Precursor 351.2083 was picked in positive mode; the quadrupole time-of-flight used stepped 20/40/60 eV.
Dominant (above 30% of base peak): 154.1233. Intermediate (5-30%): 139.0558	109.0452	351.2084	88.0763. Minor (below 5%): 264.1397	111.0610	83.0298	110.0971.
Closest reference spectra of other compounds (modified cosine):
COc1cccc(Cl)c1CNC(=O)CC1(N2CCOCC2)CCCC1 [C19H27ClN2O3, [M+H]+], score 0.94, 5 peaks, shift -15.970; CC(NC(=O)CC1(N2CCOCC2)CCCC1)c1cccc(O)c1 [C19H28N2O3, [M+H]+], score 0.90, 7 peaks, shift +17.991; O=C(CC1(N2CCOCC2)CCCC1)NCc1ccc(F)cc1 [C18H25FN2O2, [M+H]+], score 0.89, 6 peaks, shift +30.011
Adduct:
[M+H]+
Formula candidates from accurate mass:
C21H31ClO2 (-0.7 ppm), C19H27FN2O3 (+1.3 ppm), C14H27F5N2O2 (+5.0 ppm), C17H24F2N6 (-5.8 ppm); 32 CHNOPSFCl formulas within 10 ppm
Formula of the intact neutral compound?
C19H27FN2O3
Can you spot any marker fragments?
109.0452 = fluorobenzyl
Report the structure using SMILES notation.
c1(CNC(=O)CC2(N3CCOCC3)CCCC2)cc(F)ccc1OC
